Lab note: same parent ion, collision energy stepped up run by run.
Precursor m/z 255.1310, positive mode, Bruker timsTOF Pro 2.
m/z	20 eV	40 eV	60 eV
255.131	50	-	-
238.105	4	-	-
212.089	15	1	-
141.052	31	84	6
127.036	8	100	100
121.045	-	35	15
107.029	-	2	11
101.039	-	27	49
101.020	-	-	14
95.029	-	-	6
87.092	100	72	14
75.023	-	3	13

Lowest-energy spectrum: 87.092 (C4H11N2+) on top. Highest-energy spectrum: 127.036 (C7H5F2+) on top.
Selected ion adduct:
[M+H]+
Interpreted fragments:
212.089 C11H12F2NO+, 141.052 C8H7F2+, 127.036 C7H5F2+, 121.045 C8H6F+, 107.029 C7H4F+, 101.039 C8H5+, 87.092 C4H11N2+, 75.023 C6H3+
Formula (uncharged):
C13H16F2N2O
SMILES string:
O=C(CCc1ccc(F)cc1F)N1CCNCC1
